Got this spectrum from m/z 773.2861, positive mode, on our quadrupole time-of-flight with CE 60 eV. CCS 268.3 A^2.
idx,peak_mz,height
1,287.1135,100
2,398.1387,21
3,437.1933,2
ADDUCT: [2M+Na]+
FORMULA: C20H22FNO5
PRECURSOR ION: C40H44F2N2NaO10+
RDBE: 10
